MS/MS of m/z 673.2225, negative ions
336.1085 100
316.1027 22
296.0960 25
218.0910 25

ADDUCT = [2M-H]-
FORMULA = C15H14F3N5O
FRAGMENTS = 218.0910 C9H11F3N3-
SMILES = N#Cc1cc(C(=O)N2CCCC(c3ncc(C(F)(F)F)[nH]3)C2)c[nH]1
NAME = 4-{3-[5-(trifluoromethyl)-1H-imidazol-2-yl]piperidine-1-carbonyl}-1H-pyrrole-2-carbonitrile
INSTRUMENT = Bruker timsTOF Pro 2
COLLISION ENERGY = 20/40/60 eV combined
CCS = 257.1
